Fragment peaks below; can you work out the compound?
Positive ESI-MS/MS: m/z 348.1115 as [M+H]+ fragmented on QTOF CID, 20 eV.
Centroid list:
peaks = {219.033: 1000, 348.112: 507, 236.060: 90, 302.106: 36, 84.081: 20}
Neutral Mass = 347.1037
Precursor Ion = C17H19ClN3O3+
Fragments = 302.106 C16H17ClN3O+, 236.060 C11H11ClN3O+, 219.033 C11H8ClN2O+
Neutral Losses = CH2O2 (formic acid (or H2O + CO)) to 302.106
Formula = C17H18ClN3O3
Rdbe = 10
Groups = carboxylic acid, amide, benzene ring, pyrazole, aryl chloride
Smiles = Cc1c(C(=O)NC(C)(C(=O)O)C2CC2)cnn1-c1cccc(Cl)c1
